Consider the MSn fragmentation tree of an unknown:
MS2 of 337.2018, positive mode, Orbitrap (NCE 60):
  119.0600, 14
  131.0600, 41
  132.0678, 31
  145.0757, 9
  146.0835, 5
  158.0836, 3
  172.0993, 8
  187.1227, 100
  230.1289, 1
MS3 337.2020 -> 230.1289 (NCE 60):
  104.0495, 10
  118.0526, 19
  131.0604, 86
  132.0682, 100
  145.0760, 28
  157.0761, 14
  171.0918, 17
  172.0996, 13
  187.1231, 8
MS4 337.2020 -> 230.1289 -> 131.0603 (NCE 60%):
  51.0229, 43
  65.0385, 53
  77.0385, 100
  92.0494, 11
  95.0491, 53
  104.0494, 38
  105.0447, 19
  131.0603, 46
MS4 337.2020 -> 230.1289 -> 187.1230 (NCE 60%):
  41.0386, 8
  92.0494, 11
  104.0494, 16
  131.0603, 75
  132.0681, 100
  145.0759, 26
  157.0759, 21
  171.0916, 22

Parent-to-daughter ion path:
C20H25N4O+ -(C7H9N)-> C13H16N3O+ -(C5H9NO)-> C8H7N2+
C20H25N4O+ -(C7H9N)-> C13H16N3O+ -(CHNO)-> C12H15N2+
Q: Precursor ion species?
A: [M+H]+
Q: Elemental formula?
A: C20H24N4O
Q: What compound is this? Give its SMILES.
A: CCC(C)C(NC(=O)NCc1ccccc1)c1nc2ccccc2[nH]1
